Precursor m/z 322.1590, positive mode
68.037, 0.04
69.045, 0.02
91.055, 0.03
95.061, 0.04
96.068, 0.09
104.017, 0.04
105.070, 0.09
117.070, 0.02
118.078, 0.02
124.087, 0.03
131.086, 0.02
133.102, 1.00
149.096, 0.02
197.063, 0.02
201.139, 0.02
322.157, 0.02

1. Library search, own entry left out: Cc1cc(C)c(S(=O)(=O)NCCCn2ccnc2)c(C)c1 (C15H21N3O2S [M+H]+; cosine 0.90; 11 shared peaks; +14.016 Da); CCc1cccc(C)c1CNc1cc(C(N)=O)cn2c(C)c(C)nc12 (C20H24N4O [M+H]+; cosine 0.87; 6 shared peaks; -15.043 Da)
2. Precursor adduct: [M+H]+
3. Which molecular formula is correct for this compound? C16H23N3O2S
4. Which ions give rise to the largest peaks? 133.102 C10H13+; 104.017 C3H6NOS+; 96.068 C5H8N2+; 95.061 C5H7N2+; 68.037 C3H4N2+
5. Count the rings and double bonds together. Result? 7
6. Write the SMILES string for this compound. N(CCCn1ccnc1)S(=O)(=O)c1c(C)c(C)cc(C)c1C
7. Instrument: Bruker timsTOF Pro 2
8. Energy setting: 40 eV
9. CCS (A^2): 176.8
